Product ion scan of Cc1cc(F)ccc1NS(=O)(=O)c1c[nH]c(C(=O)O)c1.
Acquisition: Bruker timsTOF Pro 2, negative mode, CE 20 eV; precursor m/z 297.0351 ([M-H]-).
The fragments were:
{123.049, 3} C7H6FN-, {124.056, 3} C7H7FN-, {128.989, 19} C4H3NO2S-, {149.052, 3}, {172.979, 3} C5H3NO4S-, {187.011, 16} C7H6FNO2S-, {189.083, 14}, {204.014, 2}, {253.045, 100} C11H10FN2O2S-, {297.035, 37} C12H10FN2O4S-
